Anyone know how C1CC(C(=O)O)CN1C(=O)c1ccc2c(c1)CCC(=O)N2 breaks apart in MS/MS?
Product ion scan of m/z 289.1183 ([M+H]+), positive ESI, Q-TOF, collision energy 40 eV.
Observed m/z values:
# Big peaks, > 30 %
174.056
# Mid-size peaks, 5–30 %
118.066 146.061
# Small peaks, ≤ 5 %
91.055 117.058
CCS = 170.1
